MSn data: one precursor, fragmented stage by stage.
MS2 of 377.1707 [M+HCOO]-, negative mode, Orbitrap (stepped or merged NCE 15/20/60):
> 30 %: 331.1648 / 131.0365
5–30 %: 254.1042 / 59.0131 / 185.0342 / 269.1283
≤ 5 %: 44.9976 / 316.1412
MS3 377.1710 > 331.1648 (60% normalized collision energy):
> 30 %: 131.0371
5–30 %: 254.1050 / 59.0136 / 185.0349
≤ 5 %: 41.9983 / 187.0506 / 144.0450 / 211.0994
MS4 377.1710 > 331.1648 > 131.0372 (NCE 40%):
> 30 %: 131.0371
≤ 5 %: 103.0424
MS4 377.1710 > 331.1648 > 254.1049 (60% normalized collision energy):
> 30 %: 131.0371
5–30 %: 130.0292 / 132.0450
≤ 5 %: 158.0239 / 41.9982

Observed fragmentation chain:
C19H25N2O6- -(CH2O2)-> C18H23N2O4- -(C10H18NO3)-> C8H5NO-
C19H25N2O6- -(CH2O2)-> C18H23N2O4- -(C3H9O2)-> C15H14N2O2-
Question: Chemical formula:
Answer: C18H24N2O4
Question: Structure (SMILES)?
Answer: COc1ccc2cc(C(=O)NCC3(OCCO)CCCC3)[nH]c2c1
